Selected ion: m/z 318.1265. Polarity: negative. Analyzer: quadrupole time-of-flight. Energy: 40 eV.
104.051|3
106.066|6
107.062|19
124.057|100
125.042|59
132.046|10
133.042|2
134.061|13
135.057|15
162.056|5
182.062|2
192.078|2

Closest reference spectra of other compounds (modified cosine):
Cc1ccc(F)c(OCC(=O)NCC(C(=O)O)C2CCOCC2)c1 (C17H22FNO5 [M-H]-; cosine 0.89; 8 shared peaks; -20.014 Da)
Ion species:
[M-H]-
Formula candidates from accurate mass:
C16H18FN3O3 (+1.7 ppm), C13H22ClF4NO (+3.7 ppm), C11H18F5N3O2 (+5.8 ppm), C8H23ClFN7OS (-6.1 ppm), C16H21ClF3N (+7.3 ppm); 43 CHNOPSFCl formulas within 10 ppm
So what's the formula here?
C16H18FN3O3
Note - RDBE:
9
Tentative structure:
Cc1ccc(F)c(OCC(=O)NC2(c3ncc[nH]3)CCOC2)c1
What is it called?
2-(2-fluoro-5-methylphenoxy)-N-[3-(1H-imidazol-2-yl)oxolan-3-yl]acetamide
